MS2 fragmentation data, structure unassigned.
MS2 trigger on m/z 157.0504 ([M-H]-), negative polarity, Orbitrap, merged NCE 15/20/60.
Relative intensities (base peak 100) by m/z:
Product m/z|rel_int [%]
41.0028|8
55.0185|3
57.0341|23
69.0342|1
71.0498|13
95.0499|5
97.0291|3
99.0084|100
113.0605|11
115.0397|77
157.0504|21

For [M-H]- the neutral molecule weighs 157.0504 + 1.0073 = 158.0577.
Searching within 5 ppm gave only C7H10O4 (-1.5 ppm, RDBE 3), so the assignment is unambiguous.
Fragment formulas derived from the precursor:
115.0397 C5H7O3-, loss of C2H2O
113.0605 C6H9O2-, loss of carbon dioxide (CO2)
99.0084 C4H3O3-, loss of C3H6O
95.0499 C6H7O-, loss of CH2O3
71.0498 C4H7O-, loss of C3H2O3
57.0341 C3H5O-, loss of C4H4O3
41.0028 C2HO-, loss of C5H8O3
So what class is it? Organic acids and derivatives > Keto acids and derivatives > Medium-chain keto acids and derivatives
The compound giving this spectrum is 4,6-DIOXOHEPTANOIC ACID, C7H10O4, SMILES C(=O)(CCC(=O)O)CC(C)=O.
